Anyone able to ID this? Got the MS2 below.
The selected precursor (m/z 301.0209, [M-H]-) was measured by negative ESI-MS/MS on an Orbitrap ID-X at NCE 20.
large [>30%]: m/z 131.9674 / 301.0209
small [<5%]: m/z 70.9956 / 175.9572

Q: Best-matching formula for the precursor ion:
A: C15H10ClN2OS-
Q: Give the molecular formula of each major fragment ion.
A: 131.9674 C4H3ClNS-
Q: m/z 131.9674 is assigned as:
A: C4H3ClNS-
Q: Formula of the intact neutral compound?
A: C15H11ClN2OS
Q: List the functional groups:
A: amide, benzene ring, thiazole, aryl chloride
Q: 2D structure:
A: Cc1nc(Cl)sc1C(=O)Nc1ccc2ccccc2c1
